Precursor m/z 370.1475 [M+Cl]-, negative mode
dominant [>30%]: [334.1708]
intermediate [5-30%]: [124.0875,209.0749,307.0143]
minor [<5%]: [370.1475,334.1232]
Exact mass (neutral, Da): 335.1780. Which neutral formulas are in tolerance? C16H31ClNO2P (0.0 ppm), C10H24F3N5O4 (+0.2 ppm), C16H25N5OS (+0.3 ppm), C11H20F3N9 (-3.8 ppm), C15H29NO5S (+4.3 ppm); 14 CHNOPSFCl formulas within 5 ppm. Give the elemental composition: C16H25N5OS. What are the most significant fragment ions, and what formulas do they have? 334.1708 C16H24N5OS-; 209.0749 C10H13N2OS-; 124.0875 C6H10N3-. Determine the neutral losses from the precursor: ClH (hydrogen chloride) to 334.1708. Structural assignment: CCc1cc(NC(=O)NC(C)c2nc(C(C)(C)C)cs2)n(C)n1. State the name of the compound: 1-[1-(4-tert-butyl-1,3-thiazol-2-yl)ethyl]-3-(3-ethyl-1-methyl-1H-pyrazol-5-yl)urea. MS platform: Orbitrap ID-X. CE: 20% (normalized).
